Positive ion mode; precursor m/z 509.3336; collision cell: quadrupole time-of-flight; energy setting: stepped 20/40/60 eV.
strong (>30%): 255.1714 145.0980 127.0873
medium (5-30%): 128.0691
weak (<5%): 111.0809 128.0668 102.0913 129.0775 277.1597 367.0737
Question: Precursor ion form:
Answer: [2M+H]+
Question: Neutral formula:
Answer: C13H22N2O3
Question: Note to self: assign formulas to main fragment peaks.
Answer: 255.1714 C13H23N2O3+, 145.0980 C6H13N2O2+, 128.0691 C6H10NO2+, 127.0873 C6H11N2O+, 111.0809 C7H11O+
Question: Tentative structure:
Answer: NC(=O)N1CCCC1COC(=O)CC1CCCC1
